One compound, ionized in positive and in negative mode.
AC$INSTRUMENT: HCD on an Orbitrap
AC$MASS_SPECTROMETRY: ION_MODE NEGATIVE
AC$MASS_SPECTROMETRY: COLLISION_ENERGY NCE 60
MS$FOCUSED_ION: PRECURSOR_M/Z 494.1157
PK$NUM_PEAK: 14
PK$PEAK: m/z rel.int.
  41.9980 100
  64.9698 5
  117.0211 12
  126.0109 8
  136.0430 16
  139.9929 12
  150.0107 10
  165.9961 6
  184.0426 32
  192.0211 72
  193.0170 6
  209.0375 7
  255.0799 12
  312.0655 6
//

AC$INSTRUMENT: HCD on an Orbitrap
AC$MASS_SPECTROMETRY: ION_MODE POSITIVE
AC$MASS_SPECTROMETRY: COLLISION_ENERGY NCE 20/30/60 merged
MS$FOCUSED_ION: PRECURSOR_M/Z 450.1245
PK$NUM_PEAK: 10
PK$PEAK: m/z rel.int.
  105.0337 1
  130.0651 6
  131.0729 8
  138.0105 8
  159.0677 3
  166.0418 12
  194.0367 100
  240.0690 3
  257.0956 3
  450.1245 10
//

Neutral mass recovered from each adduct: 449.1175 from 494.1157 as [M+HCOO]-; 449.1172 from 450.1245 as [M+H]+.
Which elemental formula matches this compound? C21H24ClN3O4S
Assigned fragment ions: from the [M+H]+ precursor, 194.0367 C10H9ClNO+, 166.0418 C9H9ClN+, 138.0105 C7H5ClN+, 131.0729 C9H9N+, 130.0651 C9H8N+
Write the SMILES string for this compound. CCN(CC)S(=O)(=O)c1ccc(C(=O)NC2CC(=O)N(c3ccc(Cl)cc3)C2)cc1
